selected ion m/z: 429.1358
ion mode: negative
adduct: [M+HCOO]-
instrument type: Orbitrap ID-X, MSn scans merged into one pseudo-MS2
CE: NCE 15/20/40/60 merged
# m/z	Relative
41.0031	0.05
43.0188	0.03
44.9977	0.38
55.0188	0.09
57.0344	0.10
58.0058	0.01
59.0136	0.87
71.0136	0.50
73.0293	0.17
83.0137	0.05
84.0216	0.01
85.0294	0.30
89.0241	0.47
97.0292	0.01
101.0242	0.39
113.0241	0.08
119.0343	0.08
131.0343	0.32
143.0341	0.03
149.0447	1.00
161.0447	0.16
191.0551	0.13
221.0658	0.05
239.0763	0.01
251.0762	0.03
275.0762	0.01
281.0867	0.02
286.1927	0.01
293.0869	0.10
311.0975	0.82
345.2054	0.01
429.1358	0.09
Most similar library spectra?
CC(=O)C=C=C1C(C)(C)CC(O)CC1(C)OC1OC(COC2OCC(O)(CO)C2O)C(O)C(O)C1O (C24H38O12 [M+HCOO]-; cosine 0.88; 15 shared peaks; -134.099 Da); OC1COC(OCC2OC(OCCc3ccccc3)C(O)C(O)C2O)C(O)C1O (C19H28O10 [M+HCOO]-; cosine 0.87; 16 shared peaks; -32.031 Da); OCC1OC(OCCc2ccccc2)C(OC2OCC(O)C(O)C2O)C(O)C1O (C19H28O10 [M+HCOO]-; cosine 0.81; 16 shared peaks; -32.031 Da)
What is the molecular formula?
C13H24N2O11
MS2 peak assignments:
311.0975 C11H19O10-, 149.0447 C5H9O5-, 89.0241 C3H5O3-, 71.0136 C3H3O2-, 59.0136 C2H3O2-
Name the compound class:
Organic oxygen compounds / Organooxygen compounds
Structural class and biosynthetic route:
Alkaloids > Pseudoalkaloids
In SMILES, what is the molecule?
C[N+]([O-])=NCOC1OC(COC2OCC(O)C(O)C2O)C(O)C(O)C1O
Identified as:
Macrozamin
Family-level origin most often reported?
Zamiaceae
